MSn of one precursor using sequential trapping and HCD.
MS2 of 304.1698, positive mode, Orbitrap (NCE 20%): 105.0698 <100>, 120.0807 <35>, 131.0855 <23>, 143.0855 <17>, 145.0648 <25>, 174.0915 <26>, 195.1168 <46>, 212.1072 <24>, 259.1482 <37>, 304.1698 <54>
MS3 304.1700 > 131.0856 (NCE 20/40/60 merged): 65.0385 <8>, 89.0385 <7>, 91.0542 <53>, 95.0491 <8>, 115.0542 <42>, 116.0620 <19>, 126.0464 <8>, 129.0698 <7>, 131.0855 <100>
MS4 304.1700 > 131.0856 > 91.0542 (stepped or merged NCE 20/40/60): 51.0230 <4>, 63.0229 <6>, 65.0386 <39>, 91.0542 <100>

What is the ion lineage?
C21H22NO+ -(C11H11NO)-> C10H11+ -(C3H4)-> C7H7+
1. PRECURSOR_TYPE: [M+H]+
2. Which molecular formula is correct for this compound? C21H21NO
3. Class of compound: Piperidines / Piperidinones
4. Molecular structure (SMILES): Cc1ccc(C=C2CNCC(=Cc3ccc(C)cc3)C2=O)cc1
5. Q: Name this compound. Ubiquitin Isopeptidase Inhibitor II, F6
